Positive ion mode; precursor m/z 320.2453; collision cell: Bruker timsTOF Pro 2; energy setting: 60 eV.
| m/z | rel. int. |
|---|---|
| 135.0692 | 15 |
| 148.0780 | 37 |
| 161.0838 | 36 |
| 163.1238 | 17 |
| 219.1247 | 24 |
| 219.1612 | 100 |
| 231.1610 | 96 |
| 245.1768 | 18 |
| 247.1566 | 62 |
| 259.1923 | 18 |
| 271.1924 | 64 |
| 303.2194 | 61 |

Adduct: [M+H]+
Precursor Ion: C17H30N5O+
Formula: C17H29N5O
Groups: methoxy, primary amine, aniline nitrogen, piperidine, pyrrolidine, pyrimidine
Smiles: C(N)C1CC(OC)CN1c1cc(N2CCC(C)(C)CC2)ncn1
Name: 1-[(2S,4S)-1-[6-(4,4-dimethylpiperidin-1-yl)pyrimidin-4-yl]-4-methoxypyrrolidin-2-yl]methanamine
